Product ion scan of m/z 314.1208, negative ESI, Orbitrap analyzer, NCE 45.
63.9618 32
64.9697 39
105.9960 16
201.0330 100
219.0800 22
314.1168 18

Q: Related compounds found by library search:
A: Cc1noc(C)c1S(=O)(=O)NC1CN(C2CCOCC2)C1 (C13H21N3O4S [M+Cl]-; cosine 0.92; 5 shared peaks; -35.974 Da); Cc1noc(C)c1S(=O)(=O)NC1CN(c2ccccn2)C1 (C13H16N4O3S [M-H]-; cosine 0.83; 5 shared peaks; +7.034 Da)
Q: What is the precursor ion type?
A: [M-H]-
Q: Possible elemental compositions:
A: C9H21N3O9 (+0.9 ppm), C11H18FN7OS (+1.0 ppm), C18H21NO2S (-3.9 ppm); 24 CHNOPSFCl formulas within 5 ppm
Q: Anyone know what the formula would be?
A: C18H21NO2S
Q: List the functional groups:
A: amide, alcohol, thioether, benzene ring
Q: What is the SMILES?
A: c1(C(O)CNC(=O)Cc2cccc(C)c2)ccc(SC)cc1
